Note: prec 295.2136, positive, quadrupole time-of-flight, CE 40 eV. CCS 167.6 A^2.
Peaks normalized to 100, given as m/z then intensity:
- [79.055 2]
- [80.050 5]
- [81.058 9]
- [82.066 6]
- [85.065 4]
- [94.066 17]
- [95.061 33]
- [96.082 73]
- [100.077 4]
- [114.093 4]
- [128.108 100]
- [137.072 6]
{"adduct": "[M+H]+", "formula": "C15H26N4O2", "smiles": "O(C)C1CC(CN(C)C(=O)CCc2cnn(C)c2)N(C)C1"}
